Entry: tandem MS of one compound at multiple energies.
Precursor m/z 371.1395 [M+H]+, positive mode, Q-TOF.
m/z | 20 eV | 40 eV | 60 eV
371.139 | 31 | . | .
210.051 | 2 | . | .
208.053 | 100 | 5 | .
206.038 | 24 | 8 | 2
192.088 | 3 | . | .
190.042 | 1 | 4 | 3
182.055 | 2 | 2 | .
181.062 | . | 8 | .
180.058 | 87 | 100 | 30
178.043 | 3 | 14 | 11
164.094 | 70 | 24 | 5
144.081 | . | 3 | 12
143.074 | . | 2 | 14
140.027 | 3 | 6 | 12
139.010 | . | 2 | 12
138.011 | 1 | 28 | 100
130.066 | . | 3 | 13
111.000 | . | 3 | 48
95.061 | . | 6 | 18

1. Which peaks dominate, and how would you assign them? 180.058 C10H11ClN+; 178.043 C10H9ClN+; 164.094 C7H10N5+; 144.081 C10H10N+; 143.074 C10H9N+; 140.027 C7H7ClN+; 138.011 C7H5ClN+; 130.066 C9H8N+
2. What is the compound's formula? C18H19ClN6O
3. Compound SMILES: CN(C)c1cnc(-c2noc(C3CCN(c4ccccc4Cl)C3)n2)cn1
